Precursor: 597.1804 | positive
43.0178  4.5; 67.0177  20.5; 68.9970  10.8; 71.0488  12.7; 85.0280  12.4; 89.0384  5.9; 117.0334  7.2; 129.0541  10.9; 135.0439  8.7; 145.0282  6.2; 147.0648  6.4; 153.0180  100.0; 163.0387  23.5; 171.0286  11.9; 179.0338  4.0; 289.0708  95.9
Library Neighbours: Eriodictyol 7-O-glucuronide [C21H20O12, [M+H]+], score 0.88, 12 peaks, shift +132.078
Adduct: [M+H]+
Neutral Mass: 596.1741
Candidate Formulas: C22H37N4O9PS2 (-1.4 ppm), C27H32O15 (-1.7 ppm), C33H30ClN4O3P (-2.1 ppm), C20H31ClF6N8S2 (+4.3 ppm); 428 CHNOPSFCl formulas within 5 ppm
Formula: C27H32O15
Class: Flavonoids
Np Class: Shikimates and Phenylpropanoids; Flavonoids
Smiles: C1(O)C(C)OC(OC2C(Oc3cc(O)c4c(c3)OC(c3ccc(O)c(O)c3)CC4=O)OC(CO)C(O)C2O)C(O)C1O
Name: Neoeriocitrin
Reported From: Citrus maxima, Citrus trifoliata and others
Instrument: Orbitrap ID-X, MSn scans merged into one pseudo-MS2
Collision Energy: NCE 15/20/40/60 merged
